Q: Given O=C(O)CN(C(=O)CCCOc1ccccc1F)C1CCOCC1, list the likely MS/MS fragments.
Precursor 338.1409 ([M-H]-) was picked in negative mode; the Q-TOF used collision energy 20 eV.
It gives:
STRONG [30-100%]: 111.025 [C6H4FO-]; 158.082 [C7H12NO3-]; 338.142 [C17H21FNO5-]
MEDIUM [5-30%]: 226.109 [C11H16NO4-]
CCS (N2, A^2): 183.2
